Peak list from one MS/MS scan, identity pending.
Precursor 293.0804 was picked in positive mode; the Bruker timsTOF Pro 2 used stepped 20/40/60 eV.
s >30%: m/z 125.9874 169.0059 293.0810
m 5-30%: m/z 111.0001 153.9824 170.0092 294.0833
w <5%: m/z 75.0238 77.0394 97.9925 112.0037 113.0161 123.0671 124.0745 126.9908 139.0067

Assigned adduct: [M+H]+. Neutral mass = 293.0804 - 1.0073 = 292.0731 Da.
Formula: C13H13ClN4O2, +1.4 ppm, RDBE 9 (one of 58 candidates at 10 ppm).
Given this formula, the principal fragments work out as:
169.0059 C8H6ClO2+, loss of C5H8N4
123.0671 C5H7N4+, loss of C8H7ClO2
113.0161 C6H6Cl+, loss of C7H8N4O2
111.0001 C6H4Cl+, loss of C7H10N4O2
97.9925 C5H3Cl+, loss of C8H11N4O2
77.0394 C6H5+, loss of C7H9ClN4O2; phenyl
75.0238 C6H3+, loss of C7H11ClN4O2
Annotated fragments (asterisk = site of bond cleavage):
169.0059 *C(=O)c1cc(Cl)ccc1OC
123.0671 *N1CCn2cnnc2C1
113.0161 *c1ccc(Cl)cc1*
111.0001 *c1ccc(Cl)cc1*
Identification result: 7-(5-chloro-2-methoxybenzoyl)-5H,6H,7H,8H-[1,2,4]triazolo[4,3-a]pyrazine (C13H13ClN4O2) with SMILES COc1ccc(Cl)cc1C(=O)N1CCn2cnnc2C1.
